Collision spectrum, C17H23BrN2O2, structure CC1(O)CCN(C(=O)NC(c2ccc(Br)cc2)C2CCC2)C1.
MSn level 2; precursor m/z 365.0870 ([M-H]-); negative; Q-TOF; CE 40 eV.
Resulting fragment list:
78.920	100	Br-
80.051	9	C5H6N-
98.062	7	C5H8NO-
100.076	9	C5H10NO-
154.951	28	C6H4Br-
158.098	5	C11H12N-
235.970	20
238.025	9	C11H13BrN-
